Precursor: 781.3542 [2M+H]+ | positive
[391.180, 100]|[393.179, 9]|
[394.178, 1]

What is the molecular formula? C19H26N4O3S. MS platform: Bruker timsTOF Pro 2. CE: 20 eV. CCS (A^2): 278.0.
